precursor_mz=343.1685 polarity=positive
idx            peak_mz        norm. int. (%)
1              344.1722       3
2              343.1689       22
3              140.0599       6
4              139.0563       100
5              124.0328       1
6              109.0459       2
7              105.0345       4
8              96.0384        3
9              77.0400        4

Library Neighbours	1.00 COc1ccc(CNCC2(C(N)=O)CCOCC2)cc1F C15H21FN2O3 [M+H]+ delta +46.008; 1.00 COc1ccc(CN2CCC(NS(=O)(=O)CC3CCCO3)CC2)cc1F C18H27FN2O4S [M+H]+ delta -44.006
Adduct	[M+H]+
Candidate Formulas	C17H19FN6O (+2.3 ppm), C14H31O5PS (-5.1 ppm), C12H22N8O2S (+7.5 ppm), C19H28ClFS (+8.2 ppm); 54 CHNOPSFCl formulas within 10 ppm
Formula	C17H19FN6O
Fragments	139.0563 C8H8FO+; 105.0345 C7H5O+
Groups	methoxy; tertiary amine; benzene ring; piperazine; aryl fluoride
Smiles	COc1ccc(CN2CCN(c3ccc4nncn4n3)CC2)cc1F
Name	1-[(3-fluoro-4-methoxyphenyl)methyl]-4-{[1,2,4]triazolo[4,3-b]pyridazin-6-yl}piperazine
Instrument	Bruker timsTOF Pro 2
Collision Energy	20/40/60 eV combined
Ccs	189.6
